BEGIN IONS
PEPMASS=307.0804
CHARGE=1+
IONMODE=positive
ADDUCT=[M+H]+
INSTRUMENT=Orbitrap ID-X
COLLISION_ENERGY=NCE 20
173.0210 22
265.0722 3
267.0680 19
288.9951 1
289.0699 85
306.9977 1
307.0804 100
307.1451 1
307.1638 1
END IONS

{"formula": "C14H9F3N4O", "name": "N-{[1,2,4]TRIAZOLO[1,5-A]PYRIDIN-8-YL}-2-(TRIFLUOROMETHYL)BENZAMIDE", "smiles": "C(F)(F)(F)c1ccccc1C(=O)Nc1cccn2ncnc12"}
